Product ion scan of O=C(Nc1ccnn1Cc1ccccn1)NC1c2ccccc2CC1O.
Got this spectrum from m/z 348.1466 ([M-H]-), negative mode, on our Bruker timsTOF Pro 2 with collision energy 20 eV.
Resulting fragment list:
#M/Z int
146.061 13
173.083 22
174.056 100
CCS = 185.9
